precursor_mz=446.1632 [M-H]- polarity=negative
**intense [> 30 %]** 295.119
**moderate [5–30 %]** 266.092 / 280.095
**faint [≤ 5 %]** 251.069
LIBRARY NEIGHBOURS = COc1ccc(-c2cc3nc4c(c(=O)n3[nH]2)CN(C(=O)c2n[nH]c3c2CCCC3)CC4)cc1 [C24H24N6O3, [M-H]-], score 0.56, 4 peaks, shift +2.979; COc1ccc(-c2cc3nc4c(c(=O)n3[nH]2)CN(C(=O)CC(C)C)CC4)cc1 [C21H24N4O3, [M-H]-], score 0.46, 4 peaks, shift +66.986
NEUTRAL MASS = 447.1707
FORMULA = C24H22FN5O3
FRAGMENTS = 295.119 C16H15N4O2-; 266.092 C15H12N3O2-
SMILES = COc1ccc(-c2cc3nc4c(c(=O)n3[nH]2)CN(C(=O)NCc2cccc(F)c2)CC4)cc1
INSTRUMENT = Orbitrap ID-X
COLLISION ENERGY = NCE 45
